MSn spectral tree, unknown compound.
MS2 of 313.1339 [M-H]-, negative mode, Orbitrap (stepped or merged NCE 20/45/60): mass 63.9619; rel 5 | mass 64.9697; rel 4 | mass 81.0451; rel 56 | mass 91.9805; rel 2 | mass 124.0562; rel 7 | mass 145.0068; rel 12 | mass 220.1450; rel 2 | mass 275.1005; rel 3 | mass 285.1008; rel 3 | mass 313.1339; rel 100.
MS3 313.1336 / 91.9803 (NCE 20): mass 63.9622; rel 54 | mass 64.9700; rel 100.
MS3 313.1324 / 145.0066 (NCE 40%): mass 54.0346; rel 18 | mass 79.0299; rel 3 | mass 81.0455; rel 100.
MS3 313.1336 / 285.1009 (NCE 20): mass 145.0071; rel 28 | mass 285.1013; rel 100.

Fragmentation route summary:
C13H21N4O3S-, minus C12H19N3O gives CH2NO2S-
C13H21N4O3S-, minus C9H16N2O gives C4H5N2O2S-
C13H21N4O3S-, minus C2H4 gives C11H17N4O3S-
Elemental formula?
C13H22N4O3S
Any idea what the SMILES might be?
Cn1cc(S(=O)(=O)NCC2(N3CCOCC3)CCC2)cn1
